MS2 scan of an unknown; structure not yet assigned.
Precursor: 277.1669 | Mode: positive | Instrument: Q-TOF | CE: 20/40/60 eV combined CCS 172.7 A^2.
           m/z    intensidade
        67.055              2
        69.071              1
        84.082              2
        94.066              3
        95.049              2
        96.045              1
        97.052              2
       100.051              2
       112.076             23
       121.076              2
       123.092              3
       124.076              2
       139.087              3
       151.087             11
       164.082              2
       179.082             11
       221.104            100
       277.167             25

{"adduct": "[M+H]+", "neutral_mass": "276.1586", "precursor_ion": "C14H21N4O2+", "fragments": "221.104 C10H13N4O2+, 151.087 C8H11N2O+", "neutral_losses": "C4H8 (butene) to 221.104", "formula": "C14H20N4O2", "rdbe": "7", "groups": "pyrimidine", "name": "3-[(3-tert-butyl-1,2,4-oxadiazol-5-yl)methyl]-6-(propan-2-yl)-3,4-dihydropyrimidin-4-one", "smiles": "n1(Cc2nc(C(C)(C)C)no2)cnc(C(C)C)cc1=O"}
